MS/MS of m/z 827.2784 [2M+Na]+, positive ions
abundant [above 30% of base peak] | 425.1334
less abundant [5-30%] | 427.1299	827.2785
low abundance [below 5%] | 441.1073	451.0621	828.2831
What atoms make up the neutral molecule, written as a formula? C21H26N2O2S2. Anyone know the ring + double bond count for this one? 10. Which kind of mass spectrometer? Bruker timsTOF Pro 2. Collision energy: 20 eV. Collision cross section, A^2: 280.0.
